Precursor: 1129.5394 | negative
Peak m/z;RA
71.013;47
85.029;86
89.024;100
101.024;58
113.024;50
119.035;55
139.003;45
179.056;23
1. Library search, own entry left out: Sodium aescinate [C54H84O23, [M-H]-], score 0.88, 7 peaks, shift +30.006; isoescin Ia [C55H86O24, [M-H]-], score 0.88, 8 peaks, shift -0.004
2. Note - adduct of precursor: [M-H]-
3. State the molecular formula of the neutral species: C55H86O24
4. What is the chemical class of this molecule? Prenol lipids / Terpene glycosides
5. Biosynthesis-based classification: Terpenoids; Triterpenoids; Oleanane triterpenoids
6. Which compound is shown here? Escin
7. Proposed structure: CC=C(C)C(=O)OC1C(OC(C)=O)C2(CO)C(O)CC3(C)C(=CCC4C5(C)CCC(OC6OC(C(=O)O)C(OC7OC(CO)C(O)C(O)C7O)C(O)C6OC6OC(CO)C(O)C(O)C6O)C(C)(CO)C5CCC43C)C2CC1(C)C
8. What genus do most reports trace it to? Aesculus
9. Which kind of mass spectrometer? Orbitrap ID-X
10. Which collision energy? NCE 30%
